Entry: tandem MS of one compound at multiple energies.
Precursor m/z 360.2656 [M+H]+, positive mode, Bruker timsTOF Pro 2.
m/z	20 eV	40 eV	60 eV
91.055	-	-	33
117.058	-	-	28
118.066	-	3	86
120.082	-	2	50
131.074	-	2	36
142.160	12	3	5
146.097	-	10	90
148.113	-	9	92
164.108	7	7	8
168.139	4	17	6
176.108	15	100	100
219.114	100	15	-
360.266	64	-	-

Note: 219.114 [C12H15N2O2+] is the top peak at low CE, replaced by 176.108 [C11H14NO+] once the energy is high.
Formula	C21H33N3O2
Smiles	CC(C)(C)C1CCN(C(=O)NCc2ccccc2N2CCOCC2)CC1
